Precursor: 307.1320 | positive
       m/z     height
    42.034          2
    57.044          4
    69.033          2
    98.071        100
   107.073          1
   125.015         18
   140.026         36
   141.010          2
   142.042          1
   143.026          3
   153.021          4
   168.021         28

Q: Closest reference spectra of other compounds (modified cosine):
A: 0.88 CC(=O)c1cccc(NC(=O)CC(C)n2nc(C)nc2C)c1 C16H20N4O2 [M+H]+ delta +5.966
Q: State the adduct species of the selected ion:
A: [M+H]+
Q: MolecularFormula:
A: C15H19ClN4O
Q: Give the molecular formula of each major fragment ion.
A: 168.021 C8H7ClNO+; 140.026 C7H7ClN+; 125.015 C7H6Cl+; 98.071 C4H8N3+
Q: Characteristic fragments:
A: 125.015 = chlorobenzyl
Q: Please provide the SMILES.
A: Cc1nc(C)n(C(C)CC(=O)Nc2cc(Cl)ccc2C)n1
Q: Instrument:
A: Orbitrap ID-X
Q: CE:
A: NCE 60%
